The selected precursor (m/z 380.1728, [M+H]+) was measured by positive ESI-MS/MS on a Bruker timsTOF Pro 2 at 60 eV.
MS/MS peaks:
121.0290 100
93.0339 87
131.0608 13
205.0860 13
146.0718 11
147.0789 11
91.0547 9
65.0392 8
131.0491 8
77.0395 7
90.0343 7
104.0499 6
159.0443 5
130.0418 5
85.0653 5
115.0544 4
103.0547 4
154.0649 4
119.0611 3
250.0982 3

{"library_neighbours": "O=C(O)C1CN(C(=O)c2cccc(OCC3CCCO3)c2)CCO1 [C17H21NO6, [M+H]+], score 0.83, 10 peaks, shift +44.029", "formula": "C20H21N5O3", "fragments": "205.0860 C12H13O3+, 147.0789 C10H11O+, 131.0491 C9H7O+, 121.0290 C7H5O2+, 93.0339 C6H5O+, 91.0547 C7H7+, 77.0395 C6H5+, 65.0392 C5H5+", "smiles": "Cc1nnnn1-c1cccc(NC(=O)c2cccc(OCC3CCCO3)c2)c1"}
